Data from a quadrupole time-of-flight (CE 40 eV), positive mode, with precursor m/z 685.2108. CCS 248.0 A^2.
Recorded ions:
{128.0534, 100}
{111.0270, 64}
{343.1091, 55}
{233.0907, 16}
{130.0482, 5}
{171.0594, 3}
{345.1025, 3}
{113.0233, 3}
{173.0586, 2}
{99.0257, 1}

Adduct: [2M+H]+
Fragments: 343.1091 C16H18F3N2OS+, 128.0534 C6H10NS+
Formula: C16H17F3N2OS
Rdbe: 8
Groups: urea; benzene ring; thiophene; trifluoromethyl
Smiles: c1ccc(C(C)NC(=O)NCCc2cccs2)cc1C(F)(F)F
